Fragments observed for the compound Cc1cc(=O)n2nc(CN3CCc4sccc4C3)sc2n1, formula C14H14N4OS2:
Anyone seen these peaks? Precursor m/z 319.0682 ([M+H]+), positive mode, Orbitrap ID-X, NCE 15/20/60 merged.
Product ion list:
42.0337	0.148
123.0261	0.059
125.0417	0.033
152.0528	1.000
180.9844	0.030
319.0687	0.074
